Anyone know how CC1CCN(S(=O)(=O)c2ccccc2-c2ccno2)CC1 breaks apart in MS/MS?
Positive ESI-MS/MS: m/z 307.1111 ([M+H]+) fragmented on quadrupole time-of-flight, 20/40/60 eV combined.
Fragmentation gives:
mass_to_charge=84.0814 | i=14 | ion=C5H10N+
mass_to_charge=89.0392 | i=6
mass_to_charge=98.0972 | i=97 | ion=C6H12N+
mass_to_charge=116.0507 | i=4 | ion=C8H6N+
mass_to_charge=153.0015 | i=4 | ion=C7H5O2S+
mass_to_charge=208.0071 | i=6 | ion=C9H6NO3S+
mass_to_charge=307.1115 | i=100 | ion=C15H19N2O3S+
CCS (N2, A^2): 159.9
